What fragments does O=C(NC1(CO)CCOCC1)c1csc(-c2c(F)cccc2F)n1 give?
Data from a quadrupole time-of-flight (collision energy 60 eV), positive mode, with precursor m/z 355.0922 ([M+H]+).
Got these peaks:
+++ (over 30%): [152.0314	196.0033	223.9986 [C10H4F2NOS+]]
++ (5 to 30%): [84.9753	164.0314	168.9923	242.0086]
+ (up to 5%): [97.0654 [C6H9O+]	140.0318	223.0140]
